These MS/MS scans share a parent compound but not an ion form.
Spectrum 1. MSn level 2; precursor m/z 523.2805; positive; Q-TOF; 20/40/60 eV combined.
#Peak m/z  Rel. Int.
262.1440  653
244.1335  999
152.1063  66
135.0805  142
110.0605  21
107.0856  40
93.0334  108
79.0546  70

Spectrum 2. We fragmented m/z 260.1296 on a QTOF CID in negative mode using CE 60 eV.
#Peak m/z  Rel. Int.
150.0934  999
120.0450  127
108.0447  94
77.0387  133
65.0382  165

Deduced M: 261.1366 from 523.2805 as [2M+H]+; 261.1369 from 260.1296 as [M-H]-.
Formula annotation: C15H19NO3
Can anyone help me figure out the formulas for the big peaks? from the [2M+H]+ precursor, 262.1440 C15H20NO3+, 244.1335 C15H18NO2+, 135.0805 C9H11O+, 93.0334 C6H5O+, 79.0546 C6H7+
Which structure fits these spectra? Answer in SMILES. O=C(NC1CC2(C(=O)O)CC12)C1C2C3CCC(C3)C12
Assigned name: (1RS,3SR,4SR)-3-[(1R,2S,3R,4R,5S)-tricyclo[3.2.1.0,2,4]octane-3-amido]bicyclo[2.1.0]pentane-1-carboxylic acid
